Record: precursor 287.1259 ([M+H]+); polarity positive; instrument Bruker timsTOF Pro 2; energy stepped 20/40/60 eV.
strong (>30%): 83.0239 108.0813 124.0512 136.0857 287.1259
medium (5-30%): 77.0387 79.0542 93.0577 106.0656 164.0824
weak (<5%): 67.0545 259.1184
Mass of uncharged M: 286.1178
Formulas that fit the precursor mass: C8H17F3N6S (-0.4 ppm), C13H14N6O2 (+2.8 ppm), C9H19FN2O7 (+3.5 ppm), C15H20F2OS (-5.8 ppm), C9H20ClFN4O3 (-7.6 ppm); 35 CHNOPSFCl formulas within 10 ppm
Which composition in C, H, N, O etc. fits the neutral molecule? C13H14N6O2
Fragment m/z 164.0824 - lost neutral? C5H5N3O
Annotated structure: Cc1nc(-c2noc(C3CCc4nnn(C)c4C3)n2)co1
